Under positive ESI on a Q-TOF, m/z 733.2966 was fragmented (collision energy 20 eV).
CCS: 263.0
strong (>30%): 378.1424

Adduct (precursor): [2M+Na]+. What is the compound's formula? C19H21N3O4.
